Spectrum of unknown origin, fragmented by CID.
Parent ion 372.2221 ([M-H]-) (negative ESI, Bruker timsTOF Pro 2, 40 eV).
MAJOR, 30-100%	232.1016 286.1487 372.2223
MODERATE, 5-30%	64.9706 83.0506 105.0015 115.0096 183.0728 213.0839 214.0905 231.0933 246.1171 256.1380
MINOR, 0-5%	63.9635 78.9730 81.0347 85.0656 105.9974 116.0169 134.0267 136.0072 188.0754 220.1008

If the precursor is [M-H]-, then M = 372.2221 + 1.0073 = 373.2294 Da.
Mass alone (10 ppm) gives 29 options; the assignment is C19H35NO4S, error +1.9 ppm, RDBE 3.
Identify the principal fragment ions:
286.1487 C14H24NO3S-, loss of C5H10O
246.1171 C11H20NO3S-, loss of C8H14O
232.1016 C10H18NO3S-, loss of C9H16O
231.0933 C10H17NO3S-, loss of C9H17O
214.0905 C10H16NO2S-, loss of C9H18O2
213.0839 C10H15NO2S-, loss of C9H19O2
183.0728 C9H13NOS-, loss of C10H21O3
105.0015 C3H5O2S-, loss of C16H29NO2
83.0506 C5H7O-, loss of C14H27NO3S
In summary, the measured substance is CC(COC1CCCC1)CS(=O)(=O)NC1CCOC2(CCCCC2)C1, of composition C19H35NO4S.
